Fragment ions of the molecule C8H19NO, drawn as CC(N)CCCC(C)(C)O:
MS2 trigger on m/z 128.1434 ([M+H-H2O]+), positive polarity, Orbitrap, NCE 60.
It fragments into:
mass_to_charge = 41.039 | height = 999 | assignment = C3H5+
mass_to_charge = 43.054 | height = 40 | assignment = C3H7+
mass_to_charge = 44.049 | height = 116 | assignment = C2H6N+
mass_to_charge = 53.038 | height = 31 | assignment = C4H5+
mass_to_charge = 55.054 | height = 290 | assignment = C4H7+
mass_to_charge = 67.054 | height = 23 | assignment = C5H7+
mass_to_charge = 69.070 | height = 555 | assignment = C5H9+
